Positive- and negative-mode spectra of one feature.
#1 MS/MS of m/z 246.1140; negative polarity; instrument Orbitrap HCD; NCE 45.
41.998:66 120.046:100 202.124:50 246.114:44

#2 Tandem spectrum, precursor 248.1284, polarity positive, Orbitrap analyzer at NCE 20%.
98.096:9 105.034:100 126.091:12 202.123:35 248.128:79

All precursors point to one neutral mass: 247.1213 from 246.1140 as [M-H]-, 247.1211 from 248.1284 as [M+H]+.
Q: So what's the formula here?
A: C14H17NO3
Q: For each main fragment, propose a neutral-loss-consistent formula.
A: from the [M+H]+ precursor, 202.123 C13H16NO+, 126.091 C7H12NO+, 105.034 C7H5O+, 98.096 C6H12N+
Q: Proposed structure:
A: CC1(C(=O)O)CCN(C(=O)c2ccccc2)CC1
